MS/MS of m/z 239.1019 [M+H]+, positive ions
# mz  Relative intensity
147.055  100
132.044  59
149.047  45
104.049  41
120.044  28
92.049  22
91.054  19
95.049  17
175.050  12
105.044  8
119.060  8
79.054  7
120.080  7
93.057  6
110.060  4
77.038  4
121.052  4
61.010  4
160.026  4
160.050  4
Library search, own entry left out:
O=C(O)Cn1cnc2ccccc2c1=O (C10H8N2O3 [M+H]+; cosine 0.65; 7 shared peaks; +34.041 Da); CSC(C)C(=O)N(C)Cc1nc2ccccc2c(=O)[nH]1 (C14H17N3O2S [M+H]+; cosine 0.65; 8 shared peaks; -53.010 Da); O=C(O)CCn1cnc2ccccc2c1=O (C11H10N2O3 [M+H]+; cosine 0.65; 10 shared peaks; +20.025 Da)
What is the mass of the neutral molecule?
238.0954
Which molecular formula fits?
C11H14N2O4
Identify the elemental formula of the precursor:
C11H15N2O4+
Top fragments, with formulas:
149.047 C8H7NO2+; 147.055 C8H7N2O+; 132.044 C8H6NO+
Any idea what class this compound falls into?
Benzene and substituted derivatives
Can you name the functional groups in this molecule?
methoxy, carbamate, benzene ring
Compound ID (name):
Obtucarbamate A
Proposed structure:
COC(=O)Nc1ccc(C)c(NC(=O)OC)c1
Which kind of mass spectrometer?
Orbitrap ID-X
Energy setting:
60% (normalized)
